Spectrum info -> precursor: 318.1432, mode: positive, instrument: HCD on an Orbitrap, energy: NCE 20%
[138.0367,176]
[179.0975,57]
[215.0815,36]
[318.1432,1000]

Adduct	[M+H]+
Candidate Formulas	C16H22ClF2NO (+0.4 ppm), C17H20FN3S (-0.9 ppm), C14H18F3N3O2 (+2.6 ppm), C12H15N9O2 (+3.3 ppm); 18 CHNOPSFCl formulas within 5 ppm
Formula	C17H20FN3S
Precursor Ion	C17H21FN3S+
Fragments	179.0975 C10H12FN2+, 138.0367 C7H8NS+
Rdbe	9
Smiles	N1(Cc2csc(C3CC3)n2)CCN(c2ccccc2F)CC1
